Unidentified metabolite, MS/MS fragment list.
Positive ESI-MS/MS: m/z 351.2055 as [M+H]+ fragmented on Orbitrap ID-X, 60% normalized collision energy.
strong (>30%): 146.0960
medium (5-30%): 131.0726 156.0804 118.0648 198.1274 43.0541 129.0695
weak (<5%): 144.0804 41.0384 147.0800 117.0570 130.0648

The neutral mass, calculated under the [M+H]+ assumption, is 351.2055 - 1.0073 = 350.1982 Da.
17 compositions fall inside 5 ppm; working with C22H26N2O2 (-3.4 ppm; RDBE 11).
Major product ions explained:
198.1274 C14H16N+, loss of C8H11NO2
156.0804 C11H10N+, loss of C11H17NO2
146.0960 C10H12N+, loss of C12H15NO2
131.0726 C9H9N+, loss of C13H18NO2
118.0648 C8H8N+, loss of C14H19NO2
Structural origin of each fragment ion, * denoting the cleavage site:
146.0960 *C1CC(C)N(*)c2ccccc21
ID: CC(=O)N(c1ccccc1)C1CC(C)N(C(=O)C(C)C)c2ccccc21  FORMULA: C22H26N2O2
